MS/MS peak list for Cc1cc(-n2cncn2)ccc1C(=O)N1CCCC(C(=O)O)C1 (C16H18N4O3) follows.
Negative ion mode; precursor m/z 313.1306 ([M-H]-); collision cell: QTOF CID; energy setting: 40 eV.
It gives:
68.0263[7]; 130.0535[8]; 131.0613[27]; 157.0643[9]; 158.0721[100]; 269.1413[5]
